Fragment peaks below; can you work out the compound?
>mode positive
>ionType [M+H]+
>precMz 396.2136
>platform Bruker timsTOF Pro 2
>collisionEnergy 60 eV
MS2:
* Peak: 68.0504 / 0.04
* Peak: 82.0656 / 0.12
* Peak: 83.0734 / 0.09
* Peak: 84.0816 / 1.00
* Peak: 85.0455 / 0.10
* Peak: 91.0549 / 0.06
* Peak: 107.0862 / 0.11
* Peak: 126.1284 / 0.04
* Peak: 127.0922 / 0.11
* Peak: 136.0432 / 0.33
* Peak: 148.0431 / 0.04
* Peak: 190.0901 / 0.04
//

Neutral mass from [M+H]+: 396.2136 - 1.0073 = 395.2063 Da.
Taking C17H31F2N3O3S from the 59 candidates at 10 ppm (+2.3 ppm error, RDBE 3).
Fragment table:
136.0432 C4H10NO2S+, loss of C13H22F2N2O
127.0922 C8H12F+, loss of C9H20FN3O3S
85.0455 C5H6F+, loss of C12H26FN3O3S
84.0816 C5H10N+, loss of C12H22F2N2O3S; tetrahydropyridinium (piperidine type)
82.0656 C5H8N+, loss of C12H24F2N2O3S
Likely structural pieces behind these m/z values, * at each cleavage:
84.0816 *C1CCN(*)CC1
82.0656 *C1CCN(*)CC1
Structure: CCCS(=O)(=O)N1CCC(NC(=O)NC(C)C2CCC(F)(F)CC2)CC1 (C17H31F2N3O3S).
